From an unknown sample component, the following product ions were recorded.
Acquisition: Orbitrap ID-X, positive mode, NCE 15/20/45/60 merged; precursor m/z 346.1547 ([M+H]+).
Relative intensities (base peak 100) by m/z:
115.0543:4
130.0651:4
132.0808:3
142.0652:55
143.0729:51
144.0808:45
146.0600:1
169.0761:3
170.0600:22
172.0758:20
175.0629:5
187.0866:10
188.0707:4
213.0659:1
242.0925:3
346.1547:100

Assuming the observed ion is [M+H]+, M is 346.1547 - 1.0073 = 345.1474 Da.
Of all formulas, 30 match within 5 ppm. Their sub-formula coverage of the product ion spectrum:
C21H19N3O2 -0.9 ppm, 100%
C18H20FN3O3 -4.2 ppm, 100%
C9H22F2N7O3P -4.5 ppm, 95%
Fragment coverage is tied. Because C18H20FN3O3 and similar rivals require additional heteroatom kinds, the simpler C21H19N3O2 is chosen (-0.9 ppm; RDBE 14).
Fragments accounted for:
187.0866 C11H11N2O+, loss of C10H9NO
175.0629 C10H9NO2+, loss of C11H11N2
172.0758 C11H10NO+, loss of C10H10N2O
170.0600 C11H8NO+, loss of C10H12N2O
144.0808 C10H10N+, loss of C11H10N2O2
143.0729 C10H9N+, loss of C11H11N2O2
142.0652 C10H8N+, loss of C11H12N2O2
Solution: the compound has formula C21H19N3O2 and SMILES Cc1ccnc2ccc(C(=O)N3Cc4ccccc4CC3C(N)=O)cc12.
